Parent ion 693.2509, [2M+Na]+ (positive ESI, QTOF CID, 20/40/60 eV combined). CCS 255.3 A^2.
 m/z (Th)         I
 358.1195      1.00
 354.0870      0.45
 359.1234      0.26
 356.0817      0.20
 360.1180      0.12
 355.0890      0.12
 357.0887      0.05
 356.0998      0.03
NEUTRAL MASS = 335.1304
FORMULA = C16H21N3O3S
